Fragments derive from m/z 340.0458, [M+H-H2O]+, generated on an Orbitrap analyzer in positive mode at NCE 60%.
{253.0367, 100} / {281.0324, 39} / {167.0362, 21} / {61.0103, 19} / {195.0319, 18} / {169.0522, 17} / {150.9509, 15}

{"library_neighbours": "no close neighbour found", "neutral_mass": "357.0485", "formula": "C17H11NO8", "np_class": "Alkaloids / Tyrosine alkaloids", "smiles": "c1(C(=O)O)cc2c(c3c1c([N+](=O)[O-])cc1c(OC)cc(O)cc13)OCO2", "name": "Aristolochic acid d"}
